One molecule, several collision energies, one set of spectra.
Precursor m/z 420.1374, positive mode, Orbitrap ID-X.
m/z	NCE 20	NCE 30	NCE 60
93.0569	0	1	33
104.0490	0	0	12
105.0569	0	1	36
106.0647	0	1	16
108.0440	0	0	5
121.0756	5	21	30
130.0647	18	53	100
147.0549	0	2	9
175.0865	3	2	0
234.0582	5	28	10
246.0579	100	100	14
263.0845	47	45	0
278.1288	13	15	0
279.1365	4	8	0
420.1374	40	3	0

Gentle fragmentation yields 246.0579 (C13H12NO2S+) as the main ion, while stronger fragmentation makes 130.0647 (C9H8N+) the main ion.
{"adduct": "[M+H]+", "fragments": "278.1288 C17H16N3O+; 263.0845 C13H15N2O2S+; 246.0579 C13H12NO2S+; 234.0582 C12H12NO2S+; 130.0647 C9H8N+; 121.0756 C7H9N2+; 106.0647 C7H8N+; 105.0569 C7H7N+", "formula": "C23H21N3O3S", "smiles": "c1(S(=O)(=O)C(CNC(=O)Cc2c[nH]c3ccccc23)c2cccnc2)ccccc1"}
